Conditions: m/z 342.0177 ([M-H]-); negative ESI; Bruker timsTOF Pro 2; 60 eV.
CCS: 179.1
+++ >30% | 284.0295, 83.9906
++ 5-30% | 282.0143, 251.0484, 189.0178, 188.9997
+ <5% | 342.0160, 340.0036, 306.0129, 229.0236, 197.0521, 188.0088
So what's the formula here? C16H10FN3OS2. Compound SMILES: Cc1sc2nc(-c3ccsn3)[nH]c(=O)c2c1-c1ccc(F)cc1. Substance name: 5-(4-fluorophenyl)-6-methyl-2-(1,2-thiazol-3-yl)-3H,4H-thieno[2,3-d]pyrimidin-4-one.
